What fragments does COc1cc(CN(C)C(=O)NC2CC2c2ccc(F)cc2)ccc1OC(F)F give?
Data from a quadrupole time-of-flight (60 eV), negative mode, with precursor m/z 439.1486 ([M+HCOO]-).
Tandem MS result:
productMz = np.array([95.0307, 121.0289, 136.0801, 151.0625, 158.0180, 162.0186, 164.0710, 173.0412, 176.0504, 200.0534, 254.0732, 296.0719])
relInt = np.array([22, 50, 14, 47, 100, 15, 13, 69, 52, 44, 15, 21])
assignment = ["C6H4F-", "C7H5O2-", "", "", "C7H4F2O2-", "", "C9H10NO2-", "", "", "", "", ""]
CCS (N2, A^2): 203.9
